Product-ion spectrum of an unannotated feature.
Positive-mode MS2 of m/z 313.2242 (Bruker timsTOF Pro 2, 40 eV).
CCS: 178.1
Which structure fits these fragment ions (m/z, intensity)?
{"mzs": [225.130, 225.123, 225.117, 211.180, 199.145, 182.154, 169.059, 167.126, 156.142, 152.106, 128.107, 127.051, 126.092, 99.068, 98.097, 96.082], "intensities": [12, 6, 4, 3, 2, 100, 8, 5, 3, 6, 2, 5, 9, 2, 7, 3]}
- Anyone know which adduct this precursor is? [M+H]+
- Elemental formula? C15H28N4O3
- Functional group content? amide, tertiary amine, urea, piperazine
- Output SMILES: CC(C)(C)C(=O)N1CCN(CCC(=O)NC(N)=O)C(C)(C)C1
